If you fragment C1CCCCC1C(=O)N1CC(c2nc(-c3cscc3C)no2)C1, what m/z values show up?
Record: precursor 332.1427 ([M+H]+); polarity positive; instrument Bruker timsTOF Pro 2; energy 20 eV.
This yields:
intense, > 30 %: 222.0700,332.1435,83.0861. moderate, 5–30 %: 193.0434,111.0809. faint, ≤ 5 %: 179.0640,151.0328.
CCS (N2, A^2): 188.4
